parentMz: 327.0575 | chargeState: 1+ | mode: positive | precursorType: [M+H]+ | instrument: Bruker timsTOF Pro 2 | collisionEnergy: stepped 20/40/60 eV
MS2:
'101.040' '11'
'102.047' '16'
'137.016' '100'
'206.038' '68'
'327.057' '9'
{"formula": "C14H15ClN2O3S", "smiles": "Cc1nc(CN2CCCS2(=O)=O)oc1-c1ccc(Cl)cc1"}
